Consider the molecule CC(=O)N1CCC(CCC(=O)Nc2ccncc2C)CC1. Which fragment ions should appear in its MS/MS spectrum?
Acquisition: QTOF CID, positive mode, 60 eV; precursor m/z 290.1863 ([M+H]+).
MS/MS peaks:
82.0655 <3>, 92.0499 <7>, 93.0455 <5>, 108.0689 <8>, 109.0764 <100>, 110.0605 <6>, 122.0967 <4>
